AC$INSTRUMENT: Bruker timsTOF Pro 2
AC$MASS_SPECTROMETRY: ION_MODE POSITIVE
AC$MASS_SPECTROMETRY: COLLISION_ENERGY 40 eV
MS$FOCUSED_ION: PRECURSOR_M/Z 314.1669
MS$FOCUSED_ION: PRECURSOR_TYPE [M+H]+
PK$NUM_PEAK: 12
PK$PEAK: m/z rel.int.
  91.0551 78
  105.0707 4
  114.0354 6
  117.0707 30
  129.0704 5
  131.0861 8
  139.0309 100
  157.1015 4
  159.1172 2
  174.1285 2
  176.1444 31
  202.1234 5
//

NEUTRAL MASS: 313.1590
PRECURSOR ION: C18H21FN3O+
FRAGMENTS: 202.1234 C13H16NO+; 157.1015 C12H13+; 139.0309 C6H4FN2O+; 129.0704 C10H9+
FORMULA: C18H20FN3O
RDBE: 10
GROUPS: urea, benzene ring, pyridine, piperidine, aryl fluoride
SMILES: O=C(Nc1ccncc1F)N1CCC(Cc2ccccc2)CC1
